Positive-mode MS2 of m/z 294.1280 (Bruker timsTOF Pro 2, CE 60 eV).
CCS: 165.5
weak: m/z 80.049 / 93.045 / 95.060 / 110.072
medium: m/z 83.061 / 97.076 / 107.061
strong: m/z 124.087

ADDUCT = [M+H]+
NEUTRAL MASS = 293.1198
FORMULA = C14H19N3O2S
RDBE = 7
SMILES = Cc1ccc(C)c(S(=O)(=O)Nc2c(C)c(C)nn2C)c1
